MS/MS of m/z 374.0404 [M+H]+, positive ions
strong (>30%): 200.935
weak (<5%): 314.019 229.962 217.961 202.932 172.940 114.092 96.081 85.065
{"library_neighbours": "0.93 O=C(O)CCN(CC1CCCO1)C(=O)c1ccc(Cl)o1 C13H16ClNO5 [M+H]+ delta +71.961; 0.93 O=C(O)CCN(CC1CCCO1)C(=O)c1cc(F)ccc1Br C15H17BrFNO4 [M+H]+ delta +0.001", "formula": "C15H17BrFNO4", "neutral_losses": "C2H4O2 (acetic acid) to 314.019", "rdbe": "7", "smiles": "O=C(O)CCN(CC1CCCO1)C(=O)c1cc(Br)ccc1F", "name": "3-[1-(5-bromo-2-fluorophenyl)-N-[(oxolan-2-yl)methyl]formamido]propanoic acid", "instrument": "Bruker timsTOF Pro 2", "collision_energy": "40 eV", "ccs": "172.8"}
